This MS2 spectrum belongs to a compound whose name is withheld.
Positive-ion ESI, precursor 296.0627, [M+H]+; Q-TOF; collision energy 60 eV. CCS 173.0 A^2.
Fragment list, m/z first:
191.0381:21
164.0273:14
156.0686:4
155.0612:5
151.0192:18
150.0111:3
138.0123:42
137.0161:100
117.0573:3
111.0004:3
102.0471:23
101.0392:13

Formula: C13H14ClN3OS
Groups: amide; thioether; benzene ring; imidazole; aryl chloride
Smiles: CSCC(=O)NCc1nc(-c2ccc(Cl)cc2)c[nH]1
Name: N-{[4-(4-chlorophenyl)-1H-imidazol-2-yl]methyl}-2-(methylsulfanyl)acetamide
